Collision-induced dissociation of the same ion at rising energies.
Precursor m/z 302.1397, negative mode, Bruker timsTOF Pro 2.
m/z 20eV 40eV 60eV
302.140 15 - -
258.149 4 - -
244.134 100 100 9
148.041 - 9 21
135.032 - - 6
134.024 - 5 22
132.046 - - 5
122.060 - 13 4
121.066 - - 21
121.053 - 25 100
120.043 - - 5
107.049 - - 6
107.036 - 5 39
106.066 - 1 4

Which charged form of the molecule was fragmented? [M-H]-
What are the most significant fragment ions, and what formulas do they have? 244.134 C15H18NO2-; 148.041 C8H6NO2-; 134.024 C7H4NO2-; 122.060 C7H8NO-; 121.066 C8H9O-
What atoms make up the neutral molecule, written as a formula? C17H21NO4
Suggested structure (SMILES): C(Oc1ccc(NC(=O)CC2=CCCCC2)c(C)c1)C(=O)O
